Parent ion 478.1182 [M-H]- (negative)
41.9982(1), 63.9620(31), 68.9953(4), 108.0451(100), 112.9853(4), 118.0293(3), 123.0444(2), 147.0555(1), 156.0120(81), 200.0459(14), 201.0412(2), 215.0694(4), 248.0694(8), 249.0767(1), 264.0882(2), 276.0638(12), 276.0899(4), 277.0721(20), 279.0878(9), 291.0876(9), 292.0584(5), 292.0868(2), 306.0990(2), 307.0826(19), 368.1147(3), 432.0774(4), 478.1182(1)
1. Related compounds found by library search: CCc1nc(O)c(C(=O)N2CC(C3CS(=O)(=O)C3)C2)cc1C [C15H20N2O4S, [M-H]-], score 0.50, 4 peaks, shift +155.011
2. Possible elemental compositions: C12H25F3N9O2PS2 (-1.6 ppm), C23H21N5O5S (-1.8 ppm), C17H26ClF4N3O4S (-2.9 ppm); 177 CHNOPSFCl formulas within 5 ppm
3. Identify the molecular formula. C23H21N5O5S
4. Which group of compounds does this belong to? Pyrimidines and pyrimidine derivatives
5. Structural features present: methoxy, sulfonamide, benzene ring, pyridine, pyrimidine
6. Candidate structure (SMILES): n1ccc(-c2nc(NS(=O)(=O)c3ccc(C)cn3)c(Oc3ccccc3OC)c(OC)n2)cc1
7. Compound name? Avosentan
8. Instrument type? Orbitrap ID-X
9. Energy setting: NCE 45
